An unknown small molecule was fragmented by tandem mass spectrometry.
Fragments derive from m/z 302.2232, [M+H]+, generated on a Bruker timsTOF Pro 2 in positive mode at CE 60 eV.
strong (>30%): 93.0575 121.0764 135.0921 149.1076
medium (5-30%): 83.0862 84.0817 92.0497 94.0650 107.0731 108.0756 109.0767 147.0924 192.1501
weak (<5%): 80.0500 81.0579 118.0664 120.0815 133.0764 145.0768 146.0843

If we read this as [M+H]+, the neutral should be 302.2232 - 1.0073 = 301.2159 Da.
Q: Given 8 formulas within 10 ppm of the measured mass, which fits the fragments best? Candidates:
C18H27N3O +1.7 ppm, 92%
C15H28FN3O2 -2.1 ppm, 31%
C8H25F2N9O +3.0 ppm, 33%
C11H24FN9 +6.8 ppm, 89%
C18H27N3O (+1.7 ppm, RDBE 7) gives the best fit to the product ions.
Going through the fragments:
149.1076 C9H13N2+, loss of C9H15NO
135.0921 C8H11N2+, loss of C10H17NO
121.0764 C7H9N2+, loss of C11H19NO
109.0767 C6H9N2+, loss of C12H19NO
93.0575 C6H7N+, loss of C12H21N2O
Bond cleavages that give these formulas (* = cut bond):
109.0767 *N(*)c1ccnc(C)c1
93.0575 *c1ccnc(C)c1
Final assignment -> 2-cyclopentyl-1-[4-(2-methylpyridin-4-yl)-1,4-diazepan-1-yl]ethan-1-one, C18H27N3O, Cc1cc(N2CCCN(C(=O)CC3CCCC3)CC2)ccn1
